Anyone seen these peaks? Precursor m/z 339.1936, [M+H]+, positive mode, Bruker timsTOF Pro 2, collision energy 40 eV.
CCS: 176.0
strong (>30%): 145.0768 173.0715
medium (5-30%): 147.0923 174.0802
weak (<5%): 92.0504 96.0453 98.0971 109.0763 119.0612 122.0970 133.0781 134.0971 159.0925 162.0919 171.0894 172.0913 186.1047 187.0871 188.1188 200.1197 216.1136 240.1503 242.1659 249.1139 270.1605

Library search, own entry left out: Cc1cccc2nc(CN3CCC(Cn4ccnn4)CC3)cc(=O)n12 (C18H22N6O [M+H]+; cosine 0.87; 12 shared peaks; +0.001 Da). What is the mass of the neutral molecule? 338.1855. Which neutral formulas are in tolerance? C15H31O6P (+1.5 ppm), C20H25F3O (+1.7 ppm), C18H22N6O (+2.4 ppm), C12H24F2N6O3 (-4.4 ppm); 35 CHNOPSFCl formulas within 10 ppm. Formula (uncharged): C18H22N6O. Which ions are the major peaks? 173.0715 C10H9N2O+, 147.0923 C9H11N2+, 145.0768 C9H9N2+. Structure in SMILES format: Cc1cccc2nc(CN3CCCC(Cn4ccnn4)C3)cc(=O)n12. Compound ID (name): 6-methyl-2-({3-[(1H-1,2,3-triazol-1-yl)methyl]piperidin-1-yl}methyl)-4H-pyrido[1,2-a]pyrimidin-4-one.
